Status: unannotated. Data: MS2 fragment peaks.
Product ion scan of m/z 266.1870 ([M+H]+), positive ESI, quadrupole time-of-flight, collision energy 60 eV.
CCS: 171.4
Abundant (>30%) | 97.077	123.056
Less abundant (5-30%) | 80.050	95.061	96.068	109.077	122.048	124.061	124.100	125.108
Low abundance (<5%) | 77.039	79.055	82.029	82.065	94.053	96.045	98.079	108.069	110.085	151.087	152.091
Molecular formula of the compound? C14H23N3O2
SMILES: CCn1nc(C)c(C(=O)NCC2CCOCC2)c1C
Identity: 1-ethyl-3,5-dimethyl-N-[(oxan-4-yl)methyl]-1H-pyrazole-4-carboxamide
